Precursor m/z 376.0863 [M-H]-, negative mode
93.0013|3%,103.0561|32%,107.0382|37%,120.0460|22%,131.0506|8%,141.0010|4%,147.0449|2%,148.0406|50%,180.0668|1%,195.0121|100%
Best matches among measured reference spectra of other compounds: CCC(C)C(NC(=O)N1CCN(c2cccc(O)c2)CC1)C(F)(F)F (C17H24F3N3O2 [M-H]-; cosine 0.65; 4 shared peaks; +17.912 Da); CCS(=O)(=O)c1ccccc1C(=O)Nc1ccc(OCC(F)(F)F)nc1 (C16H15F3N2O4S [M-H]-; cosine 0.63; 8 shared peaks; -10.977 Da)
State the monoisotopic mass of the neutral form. 377.0933
What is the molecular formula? C18H19NO6S
Unsaturation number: 10
Identify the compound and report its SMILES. CCS(=O)(=O)c1ccccc1C(=O)Nc1cccc(OCC(=O)OC)c1
Molecule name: methyl 2-{3-[2-(ethanesulfonyl)benzamido]phenoxy}acetate
MS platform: Bruker timsTOF Pro 2
Collision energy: 40 eV
Collision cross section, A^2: 187.0
